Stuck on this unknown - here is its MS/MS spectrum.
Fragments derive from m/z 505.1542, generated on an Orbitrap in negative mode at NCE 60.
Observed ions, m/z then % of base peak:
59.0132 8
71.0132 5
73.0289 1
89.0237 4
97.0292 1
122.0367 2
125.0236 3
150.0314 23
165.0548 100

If [M+HCOO]- is correct, the neutral compound is 505.1542 - 44.9982 = 460.1560 Da.
5 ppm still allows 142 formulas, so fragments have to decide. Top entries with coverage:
C18H27F3O10 +0.8 ppm, 100%
C24H28O7S +0.9 ppm, 100%
C16H24N6O10 +1.3 ppm, 100%
C20H28O12 -4.5 ppm, 100%
Coverage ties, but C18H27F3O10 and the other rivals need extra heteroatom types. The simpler C20H28O12 is right (-4.5 ppm; RDBE 7).
Fragments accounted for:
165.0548 C9H9O3-, loss of C12H20O11
150.0314 C8H6O3-, loss of C13H23O11
89.0237 C3H5O3-, loss of C18H24O11
71.0132 C3H3O2-, loss of C18H26O12
59.0132 C2H3O2-, loss of C19H26O12; acetate or sugar cross-ring ion
Matched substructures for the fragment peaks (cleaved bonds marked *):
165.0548 *Oc1cc(OC)ccc1C(C)=O
71.0132 *CC(*)(O)CO
Matched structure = Apiopaeonoside, C20H28O12, COc1ccc(C(C)=O)c(OC2OC(COC3OCC(O)(CO)C3O)C(O)C(O)C2O)c1
State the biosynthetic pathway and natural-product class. Polyketides > Phloroglucinols > Acyl phloroglucinols
What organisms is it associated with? Paeonia suffruticosa
